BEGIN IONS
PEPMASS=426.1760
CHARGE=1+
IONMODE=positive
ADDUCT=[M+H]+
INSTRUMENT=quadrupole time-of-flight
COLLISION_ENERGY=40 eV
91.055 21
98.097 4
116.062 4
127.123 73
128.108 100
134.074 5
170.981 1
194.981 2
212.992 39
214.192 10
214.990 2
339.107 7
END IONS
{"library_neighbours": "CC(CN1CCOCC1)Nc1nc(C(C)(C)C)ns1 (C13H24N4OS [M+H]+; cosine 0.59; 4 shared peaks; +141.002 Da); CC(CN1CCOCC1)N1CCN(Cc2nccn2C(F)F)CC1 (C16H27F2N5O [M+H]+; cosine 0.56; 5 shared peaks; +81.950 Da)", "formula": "C20H32BrN3O2", "fragments": "339.107 C16H24BrN2O+, 214.192 C11H24N3O+, 212.992 C9H10BrO+, 128.108 C7H14NO+, 127.123 C7H15N2+", "groups": "alcohol; tertiary amine; benzene ring; piperazine; morpholine; aryl bromide", "smiles": "CC(CN1CCOCC1)N1CCN(C(C)(CO)c2ccc(Br)cc2)CC1", "name": "2-(4-bromophenyl)-2-{4-[1-(morpholin-4-yl)propan-2-yl]piperazin-1-yl}propan-1-ol"}
